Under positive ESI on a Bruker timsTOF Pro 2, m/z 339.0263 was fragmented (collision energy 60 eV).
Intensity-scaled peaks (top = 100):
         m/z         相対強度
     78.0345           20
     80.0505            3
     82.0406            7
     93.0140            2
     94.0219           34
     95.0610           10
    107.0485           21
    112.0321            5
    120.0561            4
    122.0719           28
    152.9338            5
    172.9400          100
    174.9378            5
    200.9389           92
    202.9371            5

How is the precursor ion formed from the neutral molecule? [M+H]+
What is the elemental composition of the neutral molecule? C13H12BrFN4O
Structure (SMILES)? O=C(NC1(c2nnc[nH]2)CCC1)c1ccc(F)cc1Br
